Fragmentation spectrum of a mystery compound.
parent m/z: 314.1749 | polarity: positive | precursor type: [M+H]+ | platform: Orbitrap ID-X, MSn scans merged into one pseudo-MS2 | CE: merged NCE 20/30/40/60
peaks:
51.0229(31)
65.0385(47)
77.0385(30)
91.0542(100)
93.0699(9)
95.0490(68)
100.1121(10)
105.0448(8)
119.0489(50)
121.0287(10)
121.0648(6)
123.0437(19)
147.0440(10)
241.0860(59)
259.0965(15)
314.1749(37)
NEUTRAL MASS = 313.1678
NEUTRAL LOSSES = C4H11N (diethylamine) to 241.0860
DIAGNOSTIC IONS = 77.0385 = phenyl
FORMULA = C19H23NO3
RDBE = 9
SMILES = CCN(CC)C(=O)c1ccccc1OCCOc1ccccc1
